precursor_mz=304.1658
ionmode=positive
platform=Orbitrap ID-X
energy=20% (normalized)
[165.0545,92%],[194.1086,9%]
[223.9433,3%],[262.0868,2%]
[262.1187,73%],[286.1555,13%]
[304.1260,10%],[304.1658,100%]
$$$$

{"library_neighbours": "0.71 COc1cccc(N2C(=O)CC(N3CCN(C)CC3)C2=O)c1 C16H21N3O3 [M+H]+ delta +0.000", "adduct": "[M+H]+", "candidate_formulas": "C16H21N3O3 (+0.8 ppm), C13H25ClF3NO (+2.8 ppm), C12H25F3NO2P (+3.4 ppm), C14H26NO4P (-4.7 ppm); 11 CHNOPSFCl formulas within 5 ppm", "formula": "C16H21N3O3", "fragments": "286.1555 C16H20N3O2+; 262.1187 C13H16N3O3+; 165.0545 C9H9O3+", "smiles": "COc1ccc(OC)c(C(=O)Nc2cc(C)nn2C(C)C)c1"}
